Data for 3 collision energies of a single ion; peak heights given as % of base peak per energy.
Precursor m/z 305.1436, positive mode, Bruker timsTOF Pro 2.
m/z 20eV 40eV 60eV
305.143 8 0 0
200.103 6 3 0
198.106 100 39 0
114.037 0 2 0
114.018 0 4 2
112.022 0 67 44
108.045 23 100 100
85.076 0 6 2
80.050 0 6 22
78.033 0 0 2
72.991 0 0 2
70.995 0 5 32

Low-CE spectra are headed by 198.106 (C9H16N3S+); high-CE spectra are headed by 108.045 (C6H6NO+).
Question: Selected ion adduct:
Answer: [M+H]+
Question: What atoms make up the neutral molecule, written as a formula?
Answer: C15H20N4OS
Question: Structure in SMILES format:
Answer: Cc1nc(CN2CCN(C(=O)c3c[nH]cc3C)CC2)cs1
